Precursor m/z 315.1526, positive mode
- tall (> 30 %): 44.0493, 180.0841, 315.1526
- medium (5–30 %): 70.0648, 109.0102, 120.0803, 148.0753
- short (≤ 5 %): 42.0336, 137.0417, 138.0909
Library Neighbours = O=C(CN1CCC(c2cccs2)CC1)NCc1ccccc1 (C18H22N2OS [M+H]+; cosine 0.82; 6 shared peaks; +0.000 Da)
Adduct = [M+H]+
Neutral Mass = 314.1453
Formula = C18H22N2OS
Fragments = 180.0841 C10H14NS+; 148.0753 C9H10NO+; 137.0417 C8H9S+; 120.0803 C8H10N+; 109.0102 C6H5S+; 70.0648 C4H8N+; 44.0493 C2H6N+
Smiles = Cc1ccccc1NC(=O)CN1CCC(c2cccs2)CC1
Instrument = Orbitrap ID-X
Collision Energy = merged NCE 20/30/45/60
